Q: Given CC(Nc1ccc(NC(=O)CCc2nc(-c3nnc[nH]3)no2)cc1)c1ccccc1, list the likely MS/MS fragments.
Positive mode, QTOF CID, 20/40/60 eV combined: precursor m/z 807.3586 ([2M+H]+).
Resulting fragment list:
over 30%:
300.1213; 404.1830
5 to 30%:
105.0704; 164.0575; 192.0523; 282.1094
up to 5%:
121.0507; 807.3626
CCS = 268.9
